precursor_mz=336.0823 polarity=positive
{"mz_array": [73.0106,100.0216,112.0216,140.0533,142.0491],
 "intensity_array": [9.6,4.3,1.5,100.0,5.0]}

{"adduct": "[M+H]+", "formula": "C15H17N3O2S2", "groups": "nitrile; sulfonamide; benzene ring; thiazole", "smiles": "Cc1cnc(C(C)(C)NS(=O)(=O)Cc2cccc(C#N)c2)s1", "instrument": "Bruker timsTOF Pro 2", "collision_energy": "20/40/60 eV combined", "ccs": "170.6"}
